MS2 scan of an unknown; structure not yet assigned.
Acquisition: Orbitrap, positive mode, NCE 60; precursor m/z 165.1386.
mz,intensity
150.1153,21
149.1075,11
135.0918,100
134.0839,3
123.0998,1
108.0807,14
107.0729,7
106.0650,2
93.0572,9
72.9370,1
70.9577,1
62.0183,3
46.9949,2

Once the [M+H]+ adduct is accounted for, M = 165.1386 - 1.0073 = 164.1313 Da.
A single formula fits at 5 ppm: C10H16N2 (-0.2 ppm; RDBE 4).
Major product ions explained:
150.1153 C9H14N2+, loss of a methyl radical (CH3)
149.1075 C9H13N2+, loss of CH4
135.0918 C8H11N2+, loss of C2H6
108.0807 C7H10N+, loss of C3H7N
107.0729 C7H9N+, loss of C3H8N
Name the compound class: Organonitrogen compounds / Amines
The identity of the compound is CN(C)c1ccc(N(C)C)cc1, formula C10H16N2.
